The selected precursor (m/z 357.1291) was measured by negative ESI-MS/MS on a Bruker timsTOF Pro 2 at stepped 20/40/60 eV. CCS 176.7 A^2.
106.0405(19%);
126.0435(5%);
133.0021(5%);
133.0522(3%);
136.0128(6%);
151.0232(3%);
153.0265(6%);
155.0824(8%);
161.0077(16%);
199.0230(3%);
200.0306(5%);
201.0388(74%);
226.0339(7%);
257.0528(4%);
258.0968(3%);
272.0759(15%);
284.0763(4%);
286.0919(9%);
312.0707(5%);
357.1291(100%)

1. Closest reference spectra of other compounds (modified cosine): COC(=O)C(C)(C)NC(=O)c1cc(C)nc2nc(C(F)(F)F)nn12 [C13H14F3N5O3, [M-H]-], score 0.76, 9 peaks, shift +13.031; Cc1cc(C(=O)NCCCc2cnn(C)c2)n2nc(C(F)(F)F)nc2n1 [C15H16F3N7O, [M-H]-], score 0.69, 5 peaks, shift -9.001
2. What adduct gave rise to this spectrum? [M-H]-
3. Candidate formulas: C14H17F3N6O2 (-0.4 ppm), C16H21ClF2N4O (-2.3 ppm), C11H18F4N6O3 (-3.6 ppm), C12H16F6N6 (+6.5 ppm), C19H19FN2O4 (+9.7 ppm); 87 CHNOPSFCl formulas within 10 ppm
4. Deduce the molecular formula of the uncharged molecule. C14H17F3N6O2
5. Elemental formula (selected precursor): C14H16F3N6O2-
6. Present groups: amide, pyrimidine, trifluoromethyl
7. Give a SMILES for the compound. CCNC(=O)CN(CC)C(=O)c1cc(C)nc2nc(C(F)(F)F)nn12
